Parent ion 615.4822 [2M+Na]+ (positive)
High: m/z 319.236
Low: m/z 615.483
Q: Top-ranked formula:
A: C17H32N2O2
Q: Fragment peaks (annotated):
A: 319.236 C17H32N2NaO2+
Q: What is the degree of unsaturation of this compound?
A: 3
Q: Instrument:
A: Bruker timsTOF Pro 2
Q: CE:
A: 20 eV
Q: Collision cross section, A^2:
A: 256.9
